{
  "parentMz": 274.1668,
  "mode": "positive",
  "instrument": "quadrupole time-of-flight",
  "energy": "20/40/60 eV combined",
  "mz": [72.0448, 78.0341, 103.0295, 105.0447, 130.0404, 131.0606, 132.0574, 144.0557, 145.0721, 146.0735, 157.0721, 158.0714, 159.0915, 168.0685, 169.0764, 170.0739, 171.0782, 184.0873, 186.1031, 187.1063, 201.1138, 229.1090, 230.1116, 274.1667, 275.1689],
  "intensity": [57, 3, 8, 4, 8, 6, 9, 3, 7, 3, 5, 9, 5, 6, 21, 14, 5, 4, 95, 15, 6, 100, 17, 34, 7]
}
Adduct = [M+H]+
Fragments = 229.1090 C12H13N4O+, 186.1031 C11H12N3+, 72.0448 C3H6NO+
Neutral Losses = C2H7N (dimethylamine or ethylamine) to 229.1090
Formula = C14H19N5O
Rdbe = 8
Groups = aniline nitrogen; nitrile; urea; pyridine; piperidine
Smiles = CN(C)C(=O)NC1CCCN(c2cccnc2C#N)C1
